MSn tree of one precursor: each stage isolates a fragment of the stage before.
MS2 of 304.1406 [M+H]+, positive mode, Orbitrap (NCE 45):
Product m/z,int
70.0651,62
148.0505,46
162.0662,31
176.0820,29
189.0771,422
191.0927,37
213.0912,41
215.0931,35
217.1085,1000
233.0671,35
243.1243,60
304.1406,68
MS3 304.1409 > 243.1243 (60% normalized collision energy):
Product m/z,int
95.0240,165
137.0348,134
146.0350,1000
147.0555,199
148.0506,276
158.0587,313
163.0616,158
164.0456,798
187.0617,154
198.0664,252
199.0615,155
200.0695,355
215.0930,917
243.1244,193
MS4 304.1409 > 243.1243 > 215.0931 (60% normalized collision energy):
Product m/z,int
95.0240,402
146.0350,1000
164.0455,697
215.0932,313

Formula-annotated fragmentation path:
C14H18N5O3+ -(CH3NO2)-> C13H15N4O+ -(C2H4)-> C11H11N4O+
Chemical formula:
C14H17N5O3
Name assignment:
pipemidic acid
Best-matching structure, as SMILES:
c1(N2CCNCC2)ncc2c(=O)c(C(=O)O)cn(CC)c2n1
